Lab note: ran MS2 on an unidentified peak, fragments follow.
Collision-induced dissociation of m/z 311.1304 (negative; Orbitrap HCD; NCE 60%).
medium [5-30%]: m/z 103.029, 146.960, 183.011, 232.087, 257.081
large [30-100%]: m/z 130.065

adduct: [M-H]-
neutral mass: 312.1386
precursor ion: C17H16FN4O-
fragments: 257.081 C16H9N4-; 130.065 C9H8N-
formula: C17H17FN4O
rdbe: 11
groups: methoxy, benzene ring, pyridine, pyrimidine, aryl fluoride
smiles: c1ccc(F)c(C(C)(CNc2ncnc3ncccc23)OC)c1
